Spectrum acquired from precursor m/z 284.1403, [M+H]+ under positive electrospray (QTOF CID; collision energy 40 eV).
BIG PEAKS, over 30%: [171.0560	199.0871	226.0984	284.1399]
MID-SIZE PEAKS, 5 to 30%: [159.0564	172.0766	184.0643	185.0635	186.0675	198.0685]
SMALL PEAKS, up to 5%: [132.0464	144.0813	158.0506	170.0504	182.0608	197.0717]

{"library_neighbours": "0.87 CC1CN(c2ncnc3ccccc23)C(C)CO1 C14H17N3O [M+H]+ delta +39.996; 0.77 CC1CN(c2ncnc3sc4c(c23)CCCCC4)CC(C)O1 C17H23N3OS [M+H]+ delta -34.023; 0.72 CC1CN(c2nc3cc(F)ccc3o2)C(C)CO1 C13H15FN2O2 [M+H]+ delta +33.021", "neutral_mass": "283.1321", "formula": "C16H17N3O2", "fragments": "226.0984 C13H12N3O+, 198.0685 C11H8N3O+, 171.0560 C10H7N2O+", "smiles": "CC1CN(c2ncnc3c2oc2ccccc23)CC(C)O1"}
